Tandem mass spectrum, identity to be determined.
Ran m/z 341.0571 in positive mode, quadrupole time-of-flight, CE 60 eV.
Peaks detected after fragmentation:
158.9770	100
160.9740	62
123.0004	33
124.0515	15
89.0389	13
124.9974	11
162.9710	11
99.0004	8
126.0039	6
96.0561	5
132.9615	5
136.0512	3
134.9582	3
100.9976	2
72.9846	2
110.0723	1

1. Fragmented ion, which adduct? [M+H]+
2. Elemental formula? C14H14Cl2N4O2
3. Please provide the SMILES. CN(Cc1ccc(Cl)cc1Cl)C(=O)C(=O)Nc1ccn(C)n1
